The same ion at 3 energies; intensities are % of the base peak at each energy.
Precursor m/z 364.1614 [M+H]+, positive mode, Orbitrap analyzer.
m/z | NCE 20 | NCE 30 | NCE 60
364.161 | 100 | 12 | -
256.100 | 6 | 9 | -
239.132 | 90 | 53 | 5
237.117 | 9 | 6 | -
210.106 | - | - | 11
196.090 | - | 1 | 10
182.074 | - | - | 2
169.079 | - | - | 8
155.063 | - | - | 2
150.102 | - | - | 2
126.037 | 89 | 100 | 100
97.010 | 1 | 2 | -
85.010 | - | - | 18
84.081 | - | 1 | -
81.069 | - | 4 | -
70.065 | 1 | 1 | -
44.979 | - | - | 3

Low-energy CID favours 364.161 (C17H26N5S2+), whereas high-energy CID favours 126.037 (C6H8NS+).
fragments: 239.132 C11H19N4S+; 210.106 C10H16N3S+; 196.090 C9H14N3S+; 126.037 C6H8NS+
formula: C17H25N5S2
smiles: CSc1nc(C)c(C)c(N2CCN(Cc3sc(C)nc3C)CC2)n1
name: 4-{4-[(2,4-dimethyl-1,3-thiazol-5-yl)methyl]piperazin-1-yl}-5,6-dimethyl-2-(methylsulfanyl)pyrimidine
